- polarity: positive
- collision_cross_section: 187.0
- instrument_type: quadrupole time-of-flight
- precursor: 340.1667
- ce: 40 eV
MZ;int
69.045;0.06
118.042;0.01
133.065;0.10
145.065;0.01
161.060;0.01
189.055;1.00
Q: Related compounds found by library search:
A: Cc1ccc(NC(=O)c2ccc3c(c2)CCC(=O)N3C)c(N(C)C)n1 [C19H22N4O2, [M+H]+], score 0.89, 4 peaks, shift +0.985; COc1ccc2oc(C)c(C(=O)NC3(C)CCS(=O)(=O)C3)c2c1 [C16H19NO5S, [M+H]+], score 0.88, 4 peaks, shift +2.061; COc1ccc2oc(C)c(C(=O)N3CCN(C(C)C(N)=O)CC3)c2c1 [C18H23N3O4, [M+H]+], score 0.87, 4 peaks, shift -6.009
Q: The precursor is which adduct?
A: [M+H]+
Q: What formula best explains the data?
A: C19H21N3O3
Q: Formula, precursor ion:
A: C19H22N3O3+
Q: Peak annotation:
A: 189.055 C11H9O3+; 133.065 C9H9O+; 69.045 C3H5N2+
Q: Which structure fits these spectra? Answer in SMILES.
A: COc1ccc2oc(C(=O)NC3CCCC3n3ccnc3)c(C)c2c1
